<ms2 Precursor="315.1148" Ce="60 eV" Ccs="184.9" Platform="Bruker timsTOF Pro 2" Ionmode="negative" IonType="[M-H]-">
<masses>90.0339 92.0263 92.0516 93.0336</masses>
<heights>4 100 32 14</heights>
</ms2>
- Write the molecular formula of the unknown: C17H17FN2O3
- Which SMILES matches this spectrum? Cc1ccc(CNC(=O)c2ccc(OCC(N)=O)cc2)cc1F
